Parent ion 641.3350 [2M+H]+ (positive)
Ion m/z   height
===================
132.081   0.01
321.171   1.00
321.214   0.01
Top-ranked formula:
C19H20N4O
Precursor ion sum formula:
C38H41N8O2+
Output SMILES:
CCc1ccc(CC(=O)Nc2cccc(-c3n[nH]c(C)n3)c2)cc1
MS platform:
Bruker timsTOF Pro 2
CE:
40 eV
CCS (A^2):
252.8
